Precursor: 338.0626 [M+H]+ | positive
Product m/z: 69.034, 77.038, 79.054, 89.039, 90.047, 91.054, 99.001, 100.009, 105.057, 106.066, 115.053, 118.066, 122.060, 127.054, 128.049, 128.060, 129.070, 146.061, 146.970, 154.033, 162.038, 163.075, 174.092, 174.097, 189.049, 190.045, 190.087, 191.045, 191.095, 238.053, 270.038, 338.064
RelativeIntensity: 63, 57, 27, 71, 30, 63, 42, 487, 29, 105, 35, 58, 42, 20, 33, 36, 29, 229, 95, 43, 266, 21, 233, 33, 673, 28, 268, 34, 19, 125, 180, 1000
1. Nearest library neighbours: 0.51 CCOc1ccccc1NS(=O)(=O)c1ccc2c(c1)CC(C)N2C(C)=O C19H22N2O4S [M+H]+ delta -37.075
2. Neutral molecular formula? C14H15N3O3S2
3. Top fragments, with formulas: 270.038 C10H12N3O2S2+, 238.053 C11H12NO3S+, 174.092 C11H12NO+, 146.970 C3H3N2OS2+, 146.061 C9H8NO+, 106.066 C7H8N+, 100.009 C3H4N2S+, 89.039 C7H5+
4. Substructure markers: 91.054 = benzyl/tropylium, 77.038 = phenyl
5. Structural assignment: O=C(NCc1ccc(S(=O)(=O)Nc2nccs2)cc1)C1CC1
6. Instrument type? Bruker timsTOF Pro 2
7. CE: 20/40/60 eV combined
8. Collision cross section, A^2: 174.9
